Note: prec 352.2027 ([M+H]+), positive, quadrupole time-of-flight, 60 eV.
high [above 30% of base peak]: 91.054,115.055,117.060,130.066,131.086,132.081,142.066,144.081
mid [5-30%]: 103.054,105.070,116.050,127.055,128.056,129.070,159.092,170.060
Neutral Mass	351.1947
Precursor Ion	C21H26N3O2+
Fragments	132.081 C9H10N+, 115.055 C9H7+, 91.054 C7H7+
Diagnostic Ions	159.092 = tryptophan immonium; 130.066 = indolylmethyl (quinolinium); 91.054 = benzyl/tropylium
Formula	C21H25N3O2
Smiles	NC(Cc1c[nH]c2ccccc12)C(=O)NCC(CCO)c1ccccc1
Name	(2R)-2-amino-N-(4-hydroxy-2-phenylbutyl)-3-(1H-indol-3-yl)propanamide
